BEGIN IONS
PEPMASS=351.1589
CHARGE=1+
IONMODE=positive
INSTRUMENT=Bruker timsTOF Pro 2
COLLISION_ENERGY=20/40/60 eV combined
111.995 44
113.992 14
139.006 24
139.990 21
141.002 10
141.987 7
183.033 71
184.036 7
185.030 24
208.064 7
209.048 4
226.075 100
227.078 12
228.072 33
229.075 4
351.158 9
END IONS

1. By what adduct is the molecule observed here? [M+H]+
2. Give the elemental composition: C17H23ClN4O2
3. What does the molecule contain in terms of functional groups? amide; urea; pyridine; piperazine; aryl chloride
4. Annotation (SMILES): O=C(NC1CCCCC1)N1CCN(C(=O)c2cc(Cl)ccn2)CC1
